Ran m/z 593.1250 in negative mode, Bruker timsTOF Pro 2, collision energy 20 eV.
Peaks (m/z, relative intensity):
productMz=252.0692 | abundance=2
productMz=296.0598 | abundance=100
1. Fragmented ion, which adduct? [2M-H]-
2. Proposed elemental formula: C13H15NO5S
3. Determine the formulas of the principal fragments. 296.0598 C13H14NO5S-
4. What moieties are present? carboxylic acid; sulfonamide; benzene ring; pyrrolidine
5. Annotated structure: O=C(O)C1CCN(S(=O)(=O)c2ccc3c(c2)CCO3)C1
